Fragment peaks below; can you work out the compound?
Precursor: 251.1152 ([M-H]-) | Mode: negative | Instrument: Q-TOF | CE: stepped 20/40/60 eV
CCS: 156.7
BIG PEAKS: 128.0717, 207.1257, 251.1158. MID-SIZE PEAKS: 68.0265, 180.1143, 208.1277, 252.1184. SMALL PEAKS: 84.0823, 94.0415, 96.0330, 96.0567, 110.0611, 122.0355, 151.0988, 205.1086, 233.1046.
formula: C11H16N4O3
smiles: CC(C(=O)N1CCCCC1C(=O)O)n1cncn1
